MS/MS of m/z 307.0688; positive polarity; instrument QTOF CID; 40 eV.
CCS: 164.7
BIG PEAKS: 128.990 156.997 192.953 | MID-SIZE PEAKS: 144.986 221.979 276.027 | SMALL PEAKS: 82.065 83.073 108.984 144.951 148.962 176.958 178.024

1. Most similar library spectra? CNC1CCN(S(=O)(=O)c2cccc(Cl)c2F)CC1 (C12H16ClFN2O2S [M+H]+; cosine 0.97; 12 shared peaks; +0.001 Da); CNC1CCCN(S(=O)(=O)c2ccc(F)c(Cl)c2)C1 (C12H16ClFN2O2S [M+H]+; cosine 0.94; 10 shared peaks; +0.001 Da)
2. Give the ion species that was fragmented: [M+H]+
3. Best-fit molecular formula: C12H16ClFN2O2S
4. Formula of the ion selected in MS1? C12H17ClFN2O2S+
5. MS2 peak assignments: 276.027 C11H12ClFNO2S+; 192.953 C6H3ClFO2S+; 128.990 C6H3ClF+
6. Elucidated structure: CNC1CCCN(S(=O)(=O)c2cccc(Cl)c2F)C1
